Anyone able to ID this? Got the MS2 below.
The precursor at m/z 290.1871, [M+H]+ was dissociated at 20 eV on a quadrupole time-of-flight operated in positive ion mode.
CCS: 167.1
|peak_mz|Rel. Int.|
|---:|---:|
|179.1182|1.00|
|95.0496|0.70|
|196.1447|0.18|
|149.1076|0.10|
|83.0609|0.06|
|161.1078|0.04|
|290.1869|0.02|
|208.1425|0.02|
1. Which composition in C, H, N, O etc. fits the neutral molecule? C16H23N3O2
2. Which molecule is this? [(1-methyl-1H-imidazol-2-yl)(oxan-4-yl)methyl][(5-methylfuran-2-yl)methyl]amine
3. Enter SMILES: Cc1ccc(CNC(c2nccn2C)C2CCOCC2)o1
